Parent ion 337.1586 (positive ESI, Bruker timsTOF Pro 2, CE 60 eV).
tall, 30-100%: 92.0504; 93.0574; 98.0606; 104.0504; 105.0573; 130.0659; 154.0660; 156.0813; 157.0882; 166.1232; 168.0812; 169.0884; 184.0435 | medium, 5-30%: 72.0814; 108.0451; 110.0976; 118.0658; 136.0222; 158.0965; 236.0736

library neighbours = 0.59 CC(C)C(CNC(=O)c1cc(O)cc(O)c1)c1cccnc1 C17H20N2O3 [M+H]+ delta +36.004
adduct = [M+H]+
formula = C17H24N2O3S
fragments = 184.0435 C8H10NO2S+, 168.0812 C12H10N+, 166.1232 C10H16NO+, 156.0813 C11H10N+, 130.0659 C9H8N+, 104.0504 C7H6N+, 98.0606 C5H8NO+, 92.0504 C6H6N+
name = 1-(2-methanesulfonylphenyl)-4-(pyrrolidine-1-carbonyl)piperidine
smiles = CS(=O)(=O)c1ccccc1N1CCC(C(=O)N2CCCC2)CC1
